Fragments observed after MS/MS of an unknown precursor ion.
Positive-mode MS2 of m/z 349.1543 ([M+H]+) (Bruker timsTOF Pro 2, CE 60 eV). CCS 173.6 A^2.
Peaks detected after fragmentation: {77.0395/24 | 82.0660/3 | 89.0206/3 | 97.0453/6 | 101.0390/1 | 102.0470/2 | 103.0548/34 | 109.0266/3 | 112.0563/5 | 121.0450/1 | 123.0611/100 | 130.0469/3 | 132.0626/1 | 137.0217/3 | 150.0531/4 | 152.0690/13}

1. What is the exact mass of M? 348.1461
2. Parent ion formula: C16H21F4N2O2+
3. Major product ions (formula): 152.0690 C6H9F3N+; 150.0531 C6H7F3N+; 97.0453 C6H6F+
4. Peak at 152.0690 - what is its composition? C6H9F3N+
5. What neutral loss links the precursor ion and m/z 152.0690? C10H12FNO2
6. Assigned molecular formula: C16H20F4N2O2
7. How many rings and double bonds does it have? 6
8. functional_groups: amide, methoxy, tertiary amine, benzene ring, pyrrolidine, trifluoromethyl, aryl fluoride
9. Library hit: (3S,4S)-N-{[4-fluoro-3-(methoxymethyl)phenyl]methyl}-1-methyl-4-(trifluoromethyl)pyrrolidine-3-carboxamide
10. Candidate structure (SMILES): COCc1cc(CNC(=O)C2CN(C)CC2C(F)(F)F)ccc1F
